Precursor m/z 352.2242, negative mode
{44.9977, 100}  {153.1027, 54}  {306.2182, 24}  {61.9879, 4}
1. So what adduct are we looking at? [M+HCOO]-
2. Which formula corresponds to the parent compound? C17H29N3O2
3. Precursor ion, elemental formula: C18H30N3O4-
4. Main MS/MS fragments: 306.2182 C17H28N3O2-, 153.1027 C8H13N2O-
5. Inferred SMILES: CC(NC(=O)N1CCCC1C(=O)NC1CC1)C1CCCCC1
6. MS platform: Orbitrap ID-X
7. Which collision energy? NCE 20
